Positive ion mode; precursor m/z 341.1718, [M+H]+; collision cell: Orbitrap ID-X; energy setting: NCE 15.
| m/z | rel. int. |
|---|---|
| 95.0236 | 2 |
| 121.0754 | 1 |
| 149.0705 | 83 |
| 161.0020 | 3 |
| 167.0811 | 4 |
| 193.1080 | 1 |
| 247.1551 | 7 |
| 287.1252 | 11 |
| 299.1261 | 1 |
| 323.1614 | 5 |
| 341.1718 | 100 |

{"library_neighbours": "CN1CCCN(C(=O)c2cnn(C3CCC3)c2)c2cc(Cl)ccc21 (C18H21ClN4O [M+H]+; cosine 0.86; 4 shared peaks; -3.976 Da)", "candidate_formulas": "C17H20N6O2 (-0.7 ppm), C14H24ClF3N4 (+1.1 ppm), C15H29ClO6 (-2.2 ppm), C14H29FN2O2S2 (-2.7 ppm); 24 CHNOPSFCl formulas within 5 ppm", "formula": "C17H20N6O2", "fragments": "323.1614 C17H19N6O+; 287.1252 C13H15N6O2+; 149.0705 C8H9N2O+", "groups": "amide, pyridine, pyrazole", "smiles": "C1CCC1n1nccc1C(=O)Nc1n[nH]c2cc(C)n(CC)c(=O)c12", "name": "1-cyclobutyl-N-{5-ethyl-6-methyl-4-oxo-1H,4H,5H-pyrazolo[4,3-c]pyridin-3-yl}-1H-pyrazole-5-carboxamide"}
